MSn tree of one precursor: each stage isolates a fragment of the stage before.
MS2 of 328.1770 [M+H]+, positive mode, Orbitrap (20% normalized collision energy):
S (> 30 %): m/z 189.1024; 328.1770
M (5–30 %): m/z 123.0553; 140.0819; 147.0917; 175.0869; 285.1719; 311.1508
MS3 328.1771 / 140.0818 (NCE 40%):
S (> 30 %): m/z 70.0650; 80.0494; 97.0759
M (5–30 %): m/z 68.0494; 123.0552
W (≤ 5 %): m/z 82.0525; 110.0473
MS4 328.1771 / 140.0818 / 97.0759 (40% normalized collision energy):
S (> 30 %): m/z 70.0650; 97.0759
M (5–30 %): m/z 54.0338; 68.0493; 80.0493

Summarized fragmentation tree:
C17H22N5O2+, minus C11H12N2O gives C6H10N3O+, minus CHNO gives C5H9N2+
Question: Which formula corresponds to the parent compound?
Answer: C17H21N5O2
Question: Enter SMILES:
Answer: N(CCc1cnc(=O)[nH]c1)C(=O)C1C2CCC1(c1ccnn1C)C2
